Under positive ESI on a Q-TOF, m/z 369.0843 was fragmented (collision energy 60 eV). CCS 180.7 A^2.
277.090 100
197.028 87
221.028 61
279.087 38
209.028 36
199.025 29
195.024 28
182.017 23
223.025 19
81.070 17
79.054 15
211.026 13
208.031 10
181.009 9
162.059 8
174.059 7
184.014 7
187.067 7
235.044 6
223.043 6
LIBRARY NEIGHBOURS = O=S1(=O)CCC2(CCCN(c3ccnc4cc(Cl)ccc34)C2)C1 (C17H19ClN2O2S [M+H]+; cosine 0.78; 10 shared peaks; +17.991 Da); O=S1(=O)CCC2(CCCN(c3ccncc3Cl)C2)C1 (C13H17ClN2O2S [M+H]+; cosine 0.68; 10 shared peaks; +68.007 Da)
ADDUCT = [M+H]+
NEUTRAL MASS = 368.0762
FORMULA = C17H18ClFN2O2S
FRAGMENTS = 277.090 C15H15ClFN2+, 221.028 C11H7ClFN2+, 197.028 C9H7ClFN2+
SMILES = c1(N2CCCC3(CCS(=O)(=O)C3)C2)ccnc2cc(F)c(Cl)cc12
NAME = 7-(6-chloro-7-fluoroquinolin-4-yl)-2lambda6-thia-7-azaspiro[4.5]decane-2,2-dione
